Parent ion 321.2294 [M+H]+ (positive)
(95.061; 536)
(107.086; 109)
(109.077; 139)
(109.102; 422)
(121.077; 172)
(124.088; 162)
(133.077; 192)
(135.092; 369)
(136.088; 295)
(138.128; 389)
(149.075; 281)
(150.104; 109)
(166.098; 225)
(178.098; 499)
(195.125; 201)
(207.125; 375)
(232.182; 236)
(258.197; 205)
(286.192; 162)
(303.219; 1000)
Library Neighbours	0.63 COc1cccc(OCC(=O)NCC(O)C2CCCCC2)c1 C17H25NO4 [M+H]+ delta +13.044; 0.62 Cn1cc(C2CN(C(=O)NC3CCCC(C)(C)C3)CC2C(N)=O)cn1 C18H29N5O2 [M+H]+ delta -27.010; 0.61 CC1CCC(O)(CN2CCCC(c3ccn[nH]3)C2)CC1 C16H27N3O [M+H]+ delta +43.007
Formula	C17H28N4O2
Groups	amide, alcohol, tertiary amine, pyrrolidine, pyrazole
Smiles	C1CC(O)(CN2CC(C(N)=O)C(c3cnn(C)c3)C2)CCC1C
Instrument	Bruker timsTOF Pro 2
Collision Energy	40 eV
Ccs	181.5
